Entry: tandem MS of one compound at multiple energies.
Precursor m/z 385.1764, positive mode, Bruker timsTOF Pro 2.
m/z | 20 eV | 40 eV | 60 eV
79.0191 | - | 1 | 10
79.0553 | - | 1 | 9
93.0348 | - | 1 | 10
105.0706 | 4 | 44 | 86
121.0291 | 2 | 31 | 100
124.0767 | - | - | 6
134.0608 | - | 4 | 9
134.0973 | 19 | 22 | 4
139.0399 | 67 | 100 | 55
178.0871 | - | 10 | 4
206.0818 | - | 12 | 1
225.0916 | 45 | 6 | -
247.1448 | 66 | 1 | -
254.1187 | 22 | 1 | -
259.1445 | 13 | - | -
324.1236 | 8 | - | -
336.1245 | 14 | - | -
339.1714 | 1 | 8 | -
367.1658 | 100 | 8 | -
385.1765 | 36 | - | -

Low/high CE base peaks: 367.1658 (C21H23N2O4+) / 121.0291 (C7H5O2+).
adduct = [M+H]+
fragments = 367.1658 C21H23N2O4+, 336.1245 C20H18NO4+, 259.1445 C15H19N2O2+, 247.1448 C14H19N2O2+, 206.0818 C11H12NO3+, 139.0399 C7H7O3+, 134.0973 C9H12N+, 121.0291 C7H5O2+
formula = C21H24N2O5
smiles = c1cccc(CCN2CC(C(=O)N(C)Cc3cc(C(=O)O)c(C)o3)CC2=O)c1
